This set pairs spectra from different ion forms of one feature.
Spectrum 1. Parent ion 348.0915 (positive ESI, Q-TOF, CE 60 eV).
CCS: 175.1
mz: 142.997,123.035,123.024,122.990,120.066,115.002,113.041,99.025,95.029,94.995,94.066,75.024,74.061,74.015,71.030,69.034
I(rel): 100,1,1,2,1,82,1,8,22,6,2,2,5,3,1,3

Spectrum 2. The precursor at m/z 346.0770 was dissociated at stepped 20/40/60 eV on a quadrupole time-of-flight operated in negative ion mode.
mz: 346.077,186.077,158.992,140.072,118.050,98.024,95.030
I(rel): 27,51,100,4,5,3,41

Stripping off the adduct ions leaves 347.0842 from 348.0915 as [M+H]+; 347.0843 from 346.0770 as [M-H]-.
From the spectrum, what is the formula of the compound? C14H18FNO6S
Main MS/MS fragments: from the [M+H]+ precursor, 115.002 C5H4FS+; 95.029 C6H4F+; 94.995 C5H3S+; 74.061 C3H8NO+
Write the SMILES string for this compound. O=C(O)C(C)(O)CNC(=O)CC(C)S(=O)(=O)c1ccc(F)cc1
